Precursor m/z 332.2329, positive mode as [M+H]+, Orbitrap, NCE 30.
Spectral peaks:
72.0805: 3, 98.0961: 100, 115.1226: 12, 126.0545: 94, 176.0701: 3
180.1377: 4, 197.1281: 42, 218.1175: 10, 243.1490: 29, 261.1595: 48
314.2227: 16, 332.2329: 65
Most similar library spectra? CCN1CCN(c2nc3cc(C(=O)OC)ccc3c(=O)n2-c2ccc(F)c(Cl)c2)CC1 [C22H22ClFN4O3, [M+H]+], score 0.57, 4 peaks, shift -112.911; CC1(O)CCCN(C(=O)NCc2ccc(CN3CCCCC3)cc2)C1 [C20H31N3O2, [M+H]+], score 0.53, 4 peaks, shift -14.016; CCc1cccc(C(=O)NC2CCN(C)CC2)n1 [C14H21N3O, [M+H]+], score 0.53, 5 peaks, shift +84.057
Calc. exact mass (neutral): 331.2260
Which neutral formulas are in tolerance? C9H27F2N9O2 (+0.1 ppm), C19H29N3O2 (-1.1 ppm), C14H30ClN7 (+1.5 ppm), C16H30FN3O3 (-4.5 ppm); 7 CHNOPSFCl formulas within 5 ppm
Q: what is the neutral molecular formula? C19H29N3O2
Which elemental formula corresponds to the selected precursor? C19H30N3O2+
Annotated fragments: 261.1595 C15H21N2O2+; 243.1490 C15H19N2O+; 197.1281 C10H17N2O2+; 126.0545 C6H8NO2+; 98.0961 C6H12N+
Report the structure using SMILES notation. CC(C)c1ccc(NC(=O)CCC(=O)NCCN2CCCC2)cc1
